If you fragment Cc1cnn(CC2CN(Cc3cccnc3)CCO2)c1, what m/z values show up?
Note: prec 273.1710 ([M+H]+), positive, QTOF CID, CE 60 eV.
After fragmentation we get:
80.0501:6 83.0607:11 92.0499:100 94.0656:44 95.0611:32 98.0609:14 121.0764:25 139.0867:30
Ion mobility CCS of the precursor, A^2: 159.1
